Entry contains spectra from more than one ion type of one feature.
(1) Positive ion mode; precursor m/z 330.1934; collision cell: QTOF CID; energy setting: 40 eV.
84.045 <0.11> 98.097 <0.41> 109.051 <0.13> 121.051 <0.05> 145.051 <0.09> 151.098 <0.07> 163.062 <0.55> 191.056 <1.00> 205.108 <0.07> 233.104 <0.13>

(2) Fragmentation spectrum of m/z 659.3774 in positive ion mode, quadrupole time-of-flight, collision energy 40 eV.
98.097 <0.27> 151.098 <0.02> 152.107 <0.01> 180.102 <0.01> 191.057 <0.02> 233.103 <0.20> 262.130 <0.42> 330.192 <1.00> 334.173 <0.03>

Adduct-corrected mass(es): 329.1861 from 330.1934 as [M+H]+; 329.1851 from 659.3774 as [2M+H]+.
Question: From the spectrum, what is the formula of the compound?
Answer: C17H23N5O2
Question: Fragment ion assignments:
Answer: from the [M+H]+ precursor, 233.104 C11H13N4O2+, 191.056 C8H7N4O2+, 163.062 C7H7N4O+, 109.051 C4H5N4+, 98.097 C6H12N+
Question: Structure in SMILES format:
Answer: CC(C)n1cc(C#N)c(NC(=O)C2CC(=O)N(C3CCCC3)C2)n1
Question: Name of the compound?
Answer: N-[4-cyano-1-(propan-2-yl)-1H-pyrazol-3-yl]-1-cyclopentyl-5-oxopyrrolidine-3-carboxamide
